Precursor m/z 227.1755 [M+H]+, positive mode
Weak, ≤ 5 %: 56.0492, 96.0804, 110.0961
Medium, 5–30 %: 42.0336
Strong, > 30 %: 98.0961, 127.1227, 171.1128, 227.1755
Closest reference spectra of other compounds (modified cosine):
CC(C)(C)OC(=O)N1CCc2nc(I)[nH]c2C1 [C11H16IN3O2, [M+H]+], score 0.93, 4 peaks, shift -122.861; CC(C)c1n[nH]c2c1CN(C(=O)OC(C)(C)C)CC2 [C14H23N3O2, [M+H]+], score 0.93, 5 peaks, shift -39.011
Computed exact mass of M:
226.1681
Candidate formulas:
C12H22N2O2 (+0.4 ppm)
Write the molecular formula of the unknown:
C12H22N2O2
Formula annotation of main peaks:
171.1128 C8H15N2O2+, 127.1227 C7H15N2+, 98.0961 C6H12N+
Any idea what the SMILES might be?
O=C(OC(C)(C)C)N1CC2(CCNCC2)C1
Instrument:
Orbitrap ID-X
Energy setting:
merged NCE 20/30/60
